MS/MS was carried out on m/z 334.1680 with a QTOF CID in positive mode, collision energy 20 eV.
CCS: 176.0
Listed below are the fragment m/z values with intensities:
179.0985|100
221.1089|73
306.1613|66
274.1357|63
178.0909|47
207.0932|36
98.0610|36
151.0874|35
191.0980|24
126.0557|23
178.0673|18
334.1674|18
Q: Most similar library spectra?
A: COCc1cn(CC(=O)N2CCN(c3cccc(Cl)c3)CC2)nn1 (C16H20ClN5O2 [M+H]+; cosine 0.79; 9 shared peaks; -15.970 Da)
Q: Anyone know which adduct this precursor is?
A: [M+H]+
Q: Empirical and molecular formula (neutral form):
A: C16H20FN5O2
Q: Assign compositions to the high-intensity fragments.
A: 221.1089 C12H14FN2O+, 207.0932 C11H12FN2O+, 191.0980 C11H12FN2+, 179.0985 C10H12FN2+, 178.0909 C10H11FN2+, 178.0673 C10H9FNO+, 98.0610 C5H8NO+
Q: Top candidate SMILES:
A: c1cc(N2CCN(C(=O)Cn3cc(COC)nn3)CC2)ccc1F
Q: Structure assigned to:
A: 1-[4-(4-fluorophenyl)piperazin-1-yl]-2-[4-(methoxymethyl)-1H-1,2,3-triazol-1-yl]ethan-1-one
